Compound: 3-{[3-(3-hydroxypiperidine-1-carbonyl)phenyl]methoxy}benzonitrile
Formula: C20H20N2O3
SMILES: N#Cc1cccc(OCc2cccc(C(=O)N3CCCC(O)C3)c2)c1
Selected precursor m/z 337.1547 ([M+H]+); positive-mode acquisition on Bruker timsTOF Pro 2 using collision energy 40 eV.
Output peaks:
strong (>30%): 118.042 236.071
medium (5-30%): 89.039 90.047 201.116
weak (<5%): 84.081 208.077
